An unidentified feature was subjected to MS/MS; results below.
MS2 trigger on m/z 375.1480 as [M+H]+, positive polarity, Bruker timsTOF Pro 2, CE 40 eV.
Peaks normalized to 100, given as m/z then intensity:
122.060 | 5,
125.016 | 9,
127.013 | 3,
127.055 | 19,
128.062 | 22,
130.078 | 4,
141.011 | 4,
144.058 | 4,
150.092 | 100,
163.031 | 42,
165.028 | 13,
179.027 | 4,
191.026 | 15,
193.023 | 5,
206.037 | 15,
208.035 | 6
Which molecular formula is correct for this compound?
C20H23ClN2O3
Any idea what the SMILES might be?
CCn1c(C)cc(C(=O)N2CC(C(=O)O)C(c3ccc(Cl)cc3)C2)c1C
Identify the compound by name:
(3S,4R)-4-(4-chlorophenyl)-1-(1-ethyl-2,5-dimethyl-1H-pyrrole-3-carbonyl)pyrrolidine-3-carboxylic acid
